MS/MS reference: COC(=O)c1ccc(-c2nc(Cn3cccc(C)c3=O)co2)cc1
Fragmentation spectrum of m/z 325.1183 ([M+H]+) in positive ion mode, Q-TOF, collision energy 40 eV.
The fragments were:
S [above 30% of base peak]: m/z 117.0701 144.0812 [C10H10N+]
M [5-30%]: m/z 91.0545 [C7H7+] 103.0543 115.0544 128.0497 [C9H6N+] 143.0732 [C10H9N+] 146.0604 [C9H8NO+] 156.0447 [C10H6NO+] 161.0603 188.0707 [C11H10NO2+]
W [below 5%]: m/z 216.0658 [C12H10NO3+]
Collision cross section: 178.4
